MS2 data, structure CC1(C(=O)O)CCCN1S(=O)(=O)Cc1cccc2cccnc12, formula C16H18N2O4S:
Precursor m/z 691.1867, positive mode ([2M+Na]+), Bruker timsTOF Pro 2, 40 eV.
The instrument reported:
over 30%: 357.0880. 5 to 30%: 152.0684, 246.0199. up to 5%: 182.0574, 206.0253.
